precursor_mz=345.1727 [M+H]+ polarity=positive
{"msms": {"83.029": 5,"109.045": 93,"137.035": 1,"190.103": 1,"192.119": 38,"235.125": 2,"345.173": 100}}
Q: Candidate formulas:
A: C18H21FN4O2 (+1.7 ppm), C14H29FO6S (-4.3 ppm), C10H20N10O4 (-4.3 ppm), C17H25FO6 (+5.5 ppm); 54 CHNOPSFCl formulas within 10 ppm
Q: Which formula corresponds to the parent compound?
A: C18H21FN4O2
Q: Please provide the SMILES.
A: COc1ccc(C(=O)NC2CCN(Cc3ccccc3F)CC2)nn1
Q: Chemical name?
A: N-{1-[(2-fluorophenyl)methyl]piperidin-4-yl}-6-methoxypyridazine-3-carboxamide
Q: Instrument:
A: Bruker timsTOF Pro 2
Q: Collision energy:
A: stepped 20/40/60 eV
Q: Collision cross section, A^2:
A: 181.6
